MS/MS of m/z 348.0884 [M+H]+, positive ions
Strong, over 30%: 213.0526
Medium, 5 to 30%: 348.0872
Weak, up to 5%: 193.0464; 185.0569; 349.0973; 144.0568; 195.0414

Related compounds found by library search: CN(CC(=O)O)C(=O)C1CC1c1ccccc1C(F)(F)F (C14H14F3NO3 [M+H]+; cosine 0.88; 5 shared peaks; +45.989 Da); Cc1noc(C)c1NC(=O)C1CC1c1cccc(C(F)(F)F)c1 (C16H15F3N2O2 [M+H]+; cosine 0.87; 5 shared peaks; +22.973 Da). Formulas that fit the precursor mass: C10H20ClF2N5S2 (-1.6 ppm), C15H16F3NO3S (+2.4 ppm), C19H14N3O2P (-3.6 ppm), C11H16F3NO8 (-4.8 ppm), C10H15ClFN9S (-9.3 ppm); 90 CHNOPSFCl formulas within 10 ppm. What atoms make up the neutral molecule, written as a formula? C15H16F3NO3S. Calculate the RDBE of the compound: 7. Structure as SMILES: O=S1(=O)CCC(NC(=O)C2CC2c2cccc(C(F)(F)F)c2)C1. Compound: N-(1,1-dioxo-1lambda6-thiolan-3-yl)-2-[3-(trifluoromethyl)phenyl]cyclopropane-1-carboxamide. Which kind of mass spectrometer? Bruker timsTOF Pro 2. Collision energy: 20 eV. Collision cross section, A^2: 183.7.
